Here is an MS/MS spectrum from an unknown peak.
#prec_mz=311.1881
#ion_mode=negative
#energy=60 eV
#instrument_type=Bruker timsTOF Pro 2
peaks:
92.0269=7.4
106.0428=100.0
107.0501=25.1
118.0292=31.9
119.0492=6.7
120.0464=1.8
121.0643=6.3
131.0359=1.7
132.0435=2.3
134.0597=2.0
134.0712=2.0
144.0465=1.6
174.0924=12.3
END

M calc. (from [M-H]-): 311.1881 + 1.0073 = 312.1954 Da
Accurate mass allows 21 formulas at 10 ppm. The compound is C18H24N4O (+1.2 ppm, 9 rings plus double bonds).
Fragment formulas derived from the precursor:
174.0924 C11H12NO-, loss of C7H11N3
121.0643 C8H9O-, loss of C10H14N4
119.0492 C8H7O-, loss of C10H16N4
118.0292 C7H4NO-, loss of C11H19N3
107.0501 C7H7O-, loss of C11H16N4
106.0428 C5H4N3-, loss of C13H19NO
92.0269 C4H2N3-, loss of C14H21NO
Everything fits Cn1c(CN(Cc2cccc(O)c2)CC2CC2)nnc1C1CC1, a C18H24N4O molecule.
